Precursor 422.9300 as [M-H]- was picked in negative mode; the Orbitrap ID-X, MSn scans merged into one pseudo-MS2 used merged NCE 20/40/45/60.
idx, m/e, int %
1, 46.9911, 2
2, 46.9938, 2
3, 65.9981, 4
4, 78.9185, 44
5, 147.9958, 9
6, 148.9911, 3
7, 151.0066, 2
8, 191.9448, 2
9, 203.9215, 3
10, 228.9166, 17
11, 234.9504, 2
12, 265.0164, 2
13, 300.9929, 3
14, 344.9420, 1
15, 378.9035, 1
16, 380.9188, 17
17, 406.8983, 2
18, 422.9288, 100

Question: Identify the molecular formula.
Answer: C17H11BrCl2N2O2
Question: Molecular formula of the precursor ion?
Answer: C17H10BrCl2N2O2-
Question: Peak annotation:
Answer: 380.9188 C15H8BrCl2N2O-, 300.9929 C15H7Cl2N2O-, 78.9185 Br-
Question: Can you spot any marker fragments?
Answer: 78.9185 = bromide
Question: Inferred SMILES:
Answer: CC(=O)c1c(Nc2ccc(Cl)cc2)[nH]c2c(Br)ccc(Cl)c2c1=O
